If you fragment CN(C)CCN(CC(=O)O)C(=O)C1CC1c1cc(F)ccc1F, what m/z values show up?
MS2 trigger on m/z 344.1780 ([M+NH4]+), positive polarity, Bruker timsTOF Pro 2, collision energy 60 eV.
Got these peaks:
68.050 (7) | 70.065 (9) | 72.081 (10) | 82.053 (8) | 83.060 (17) | 85.076 (10) | 86.097 (26) | 96.056 (12) | 96.069 (9) | 97.076 (100) | 98.084 (12) | 99.092 (63) | 136.043 (8) | 163.054 (16) | 166.097 (8)
CCS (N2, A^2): 181.0
